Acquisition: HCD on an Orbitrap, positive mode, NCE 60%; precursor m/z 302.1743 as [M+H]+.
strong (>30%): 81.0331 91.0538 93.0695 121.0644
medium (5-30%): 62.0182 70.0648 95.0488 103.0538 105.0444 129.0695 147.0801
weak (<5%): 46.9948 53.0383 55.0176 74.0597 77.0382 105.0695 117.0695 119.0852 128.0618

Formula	C18H23NO3
Groups	amide; alcohol; benzene ring; furan
Smiles	CC(O)(CNC(=O)CCCc1ccccc1)Cc1ccco1
